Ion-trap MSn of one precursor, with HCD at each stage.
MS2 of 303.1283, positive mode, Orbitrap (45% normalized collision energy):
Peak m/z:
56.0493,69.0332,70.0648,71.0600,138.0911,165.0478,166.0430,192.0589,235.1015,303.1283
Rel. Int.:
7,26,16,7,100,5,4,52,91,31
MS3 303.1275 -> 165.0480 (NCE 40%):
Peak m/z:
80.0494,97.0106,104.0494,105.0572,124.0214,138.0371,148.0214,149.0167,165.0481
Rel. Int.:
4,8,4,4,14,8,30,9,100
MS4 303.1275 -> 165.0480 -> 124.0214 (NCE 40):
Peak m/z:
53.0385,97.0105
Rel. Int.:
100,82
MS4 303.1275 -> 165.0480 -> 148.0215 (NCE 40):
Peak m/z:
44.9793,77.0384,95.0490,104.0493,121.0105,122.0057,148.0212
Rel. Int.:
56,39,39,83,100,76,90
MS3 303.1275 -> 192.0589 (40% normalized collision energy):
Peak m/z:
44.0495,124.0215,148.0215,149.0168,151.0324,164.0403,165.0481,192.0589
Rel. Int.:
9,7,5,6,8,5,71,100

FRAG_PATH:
C15H19N4OS+ -(C6H9NO)-> C9H10N3S+
ADDUCT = [M+H]+
FORMULA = C15H18N4OS
SMILES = Cc1csc2c(N3CCN(C(=O)C4CC4)CC3)ncnc12
